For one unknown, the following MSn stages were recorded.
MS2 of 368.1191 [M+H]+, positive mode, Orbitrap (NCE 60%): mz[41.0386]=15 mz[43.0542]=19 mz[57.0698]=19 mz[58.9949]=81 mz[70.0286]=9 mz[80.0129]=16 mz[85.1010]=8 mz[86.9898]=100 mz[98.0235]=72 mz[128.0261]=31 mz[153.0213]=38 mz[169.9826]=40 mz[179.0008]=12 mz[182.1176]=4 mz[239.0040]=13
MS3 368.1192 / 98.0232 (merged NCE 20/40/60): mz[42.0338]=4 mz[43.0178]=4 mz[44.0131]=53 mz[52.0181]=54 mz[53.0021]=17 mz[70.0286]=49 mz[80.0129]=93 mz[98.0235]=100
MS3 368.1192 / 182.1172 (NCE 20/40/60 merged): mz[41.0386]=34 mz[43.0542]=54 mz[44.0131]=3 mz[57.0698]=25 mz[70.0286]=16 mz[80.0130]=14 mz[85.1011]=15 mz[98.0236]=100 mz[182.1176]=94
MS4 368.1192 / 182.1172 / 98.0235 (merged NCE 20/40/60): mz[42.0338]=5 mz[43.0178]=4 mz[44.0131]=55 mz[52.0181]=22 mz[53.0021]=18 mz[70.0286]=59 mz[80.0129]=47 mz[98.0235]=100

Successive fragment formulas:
C17H23ClN3O2S+, minus C13H19ClN2S gives C4H4NO2+
C17H23ClN3O2S+, minus C7H7ClN2S gives C10H16NO2+, minus C6H12 gives C4H4NO2+
Formula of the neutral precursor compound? C17H22ClN3O2S. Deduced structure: CCCCCCNC(=O)CC1SC(Nc2ccc(Cl)cc2)=NC1=O.
